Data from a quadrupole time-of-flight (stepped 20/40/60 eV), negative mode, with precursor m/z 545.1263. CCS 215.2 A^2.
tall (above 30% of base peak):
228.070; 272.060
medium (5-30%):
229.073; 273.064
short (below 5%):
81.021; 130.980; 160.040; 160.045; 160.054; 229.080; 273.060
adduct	[2M-H]-
formula	C11H15NO5S
smiles	CC1CC(C(=O)O)CN(S(=O)(=O)c2ccoc2)C1
